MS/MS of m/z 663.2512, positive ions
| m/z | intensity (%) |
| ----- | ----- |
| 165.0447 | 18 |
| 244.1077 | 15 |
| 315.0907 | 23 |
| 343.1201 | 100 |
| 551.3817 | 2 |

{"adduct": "[2M+Na]+", "formula": "C15H20N4O2S", "rdbe": "8", "smiles": "c1(C(C)NC(=O)NCc2cccnc2OCC)nc(C)cs1", "instrument": "Bruker timsTOF Pro 2", "collision_energy": "60 eV", "ccs": "250.4"}
